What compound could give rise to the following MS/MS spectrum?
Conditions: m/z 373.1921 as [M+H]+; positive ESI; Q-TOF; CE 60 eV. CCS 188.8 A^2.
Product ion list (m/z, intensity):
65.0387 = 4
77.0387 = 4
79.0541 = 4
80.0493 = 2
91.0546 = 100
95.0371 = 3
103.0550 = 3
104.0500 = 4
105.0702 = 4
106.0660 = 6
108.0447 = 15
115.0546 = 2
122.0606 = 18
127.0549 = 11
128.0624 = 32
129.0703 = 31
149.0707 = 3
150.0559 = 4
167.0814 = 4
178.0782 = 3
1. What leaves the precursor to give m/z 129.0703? C14H16N2O2
2. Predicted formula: C24H24N2O2
3. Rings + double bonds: 14
4. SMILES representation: O=C(CCc1ccc(=O)[nH]c1)NC(c1ccccc1)C1CC1c1ccccc1
